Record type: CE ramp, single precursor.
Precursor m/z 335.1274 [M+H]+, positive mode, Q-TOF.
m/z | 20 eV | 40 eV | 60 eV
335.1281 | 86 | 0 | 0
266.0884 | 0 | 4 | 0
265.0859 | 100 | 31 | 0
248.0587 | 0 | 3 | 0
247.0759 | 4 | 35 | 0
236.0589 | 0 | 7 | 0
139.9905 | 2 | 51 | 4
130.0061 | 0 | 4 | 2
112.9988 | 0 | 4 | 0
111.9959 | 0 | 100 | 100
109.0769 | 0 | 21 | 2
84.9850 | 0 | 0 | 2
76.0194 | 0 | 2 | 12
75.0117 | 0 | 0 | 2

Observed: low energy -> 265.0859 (C12H14ClN4O+) base peak; high energy -> 111.9959 (C5H3ClN+) base peak.
- Product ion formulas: 265.0859 C12H14ClN4O+; 247.0759 C12H12ClN4+; 139.9905 C6H3ClNO+; 111.9959 C5H3ClN+; 109.0769 C6H9N2+; 76.0194 C5H2N+
- Formula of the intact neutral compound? C16H19ClN4O2
- Assigned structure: CC(C)c1nc(C2CCCN(C(=O)c3ccc(Cl)cn3)C2)no1
- Identity: 5-chloro-2-{3-[5-(propan-2-yl)-1,2,4-oxadiazol-3-yl]piperidine-1-carbonyl}pyridine
